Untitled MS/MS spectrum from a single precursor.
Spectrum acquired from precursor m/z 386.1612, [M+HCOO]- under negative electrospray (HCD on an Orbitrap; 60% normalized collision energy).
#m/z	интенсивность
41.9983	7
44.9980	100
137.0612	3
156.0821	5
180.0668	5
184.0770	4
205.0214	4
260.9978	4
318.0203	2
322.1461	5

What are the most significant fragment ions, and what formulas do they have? 322.1461 C20H20NO3-; 184.0770 C12H10NO-; 180.0668 C9H10NO3-; 156.0821 C11H10N-; 137.0612 C8H9O2-; 41.9983 CNO-
What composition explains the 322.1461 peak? C20H20NO3-
Q: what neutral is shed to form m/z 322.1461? CH4O3
Hallmark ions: 41.9983 = cyanate
Assigned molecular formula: C20H23NO4
What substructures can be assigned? amide; alcohol; methoxy; benzene ring
Which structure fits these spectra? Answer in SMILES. COc1cc(OC)cc(C(=O)NCC2(O)CCc3ccccc3C2)c1
